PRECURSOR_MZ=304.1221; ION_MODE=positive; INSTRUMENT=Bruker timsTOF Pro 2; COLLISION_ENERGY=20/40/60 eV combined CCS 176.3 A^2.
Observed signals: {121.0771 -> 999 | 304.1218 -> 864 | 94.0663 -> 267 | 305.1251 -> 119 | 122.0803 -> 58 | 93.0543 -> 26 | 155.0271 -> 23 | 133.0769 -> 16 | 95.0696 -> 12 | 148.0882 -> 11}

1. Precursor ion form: [M+H]+
2. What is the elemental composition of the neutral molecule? C16H18ClN3O
3. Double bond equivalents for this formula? 9
4. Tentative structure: COc1ccc(CN2CCc3nccc(N)c3C2)cc1Cl
